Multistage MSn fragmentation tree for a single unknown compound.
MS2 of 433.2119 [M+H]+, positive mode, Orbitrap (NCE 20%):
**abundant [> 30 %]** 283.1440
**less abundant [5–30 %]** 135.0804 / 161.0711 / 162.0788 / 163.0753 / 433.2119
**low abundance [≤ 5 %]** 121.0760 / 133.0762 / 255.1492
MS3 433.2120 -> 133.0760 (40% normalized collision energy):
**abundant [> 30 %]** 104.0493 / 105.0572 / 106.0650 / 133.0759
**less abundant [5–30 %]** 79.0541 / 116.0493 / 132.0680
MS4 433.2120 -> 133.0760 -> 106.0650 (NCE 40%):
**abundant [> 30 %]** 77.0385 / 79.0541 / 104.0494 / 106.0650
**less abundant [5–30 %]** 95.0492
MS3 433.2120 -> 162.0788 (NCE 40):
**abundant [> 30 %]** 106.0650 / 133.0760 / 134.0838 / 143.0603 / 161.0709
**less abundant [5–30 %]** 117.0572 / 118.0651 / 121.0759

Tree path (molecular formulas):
C26H29N2O4+ -(C18H20O4)-> C8H9N2+ -(CHN)-> C7H8N+
C26H29N2O4+ -(C17H19O3)-> C9H10N2O+
{"formula": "C26H28N2O4", "smiles": "Cc1cccc(C)c1OCC(=O)Nc1cccc(NC(=O)COc2c(C)cccc2C)c1"}
